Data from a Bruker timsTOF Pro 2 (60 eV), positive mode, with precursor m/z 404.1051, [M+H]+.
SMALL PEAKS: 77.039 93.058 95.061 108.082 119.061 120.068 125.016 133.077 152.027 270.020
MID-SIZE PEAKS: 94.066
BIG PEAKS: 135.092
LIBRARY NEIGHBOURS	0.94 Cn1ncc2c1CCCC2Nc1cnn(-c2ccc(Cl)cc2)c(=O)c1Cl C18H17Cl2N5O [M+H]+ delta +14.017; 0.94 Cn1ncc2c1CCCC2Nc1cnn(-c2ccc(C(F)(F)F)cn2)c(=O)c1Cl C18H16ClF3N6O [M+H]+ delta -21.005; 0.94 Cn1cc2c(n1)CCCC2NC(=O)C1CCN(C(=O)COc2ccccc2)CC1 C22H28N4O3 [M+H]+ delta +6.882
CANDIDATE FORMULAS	C13H23ClFN3O6S (-0.5 ppm), C19H19Cl2N5O (+2.9 ppm), C13H24Cl2FN5O2S (-8.3 ppm); 185 CHNOPSFCl formulas within 10 ppm
FORMULA	C19H19Cl2N5O
RDBE	12
SMILES	C1CCC(Nc2cnn(-c3ccc(C)c(Cl)c3)c(=O)c2Cl)c2cnn(C)c21
